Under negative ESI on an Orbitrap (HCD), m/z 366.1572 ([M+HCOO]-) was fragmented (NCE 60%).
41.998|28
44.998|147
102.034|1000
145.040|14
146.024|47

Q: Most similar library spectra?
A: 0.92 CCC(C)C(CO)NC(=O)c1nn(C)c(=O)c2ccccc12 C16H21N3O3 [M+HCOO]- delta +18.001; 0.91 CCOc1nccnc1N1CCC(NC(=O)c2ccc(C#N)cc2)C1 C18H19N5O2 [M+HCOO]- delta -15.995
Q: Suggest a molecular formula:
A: C18H19N5O
Q: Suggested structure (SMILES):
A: N#Cc1ccc(C(=O)NCC2CCN(c3ncccn3)CC2)cc1
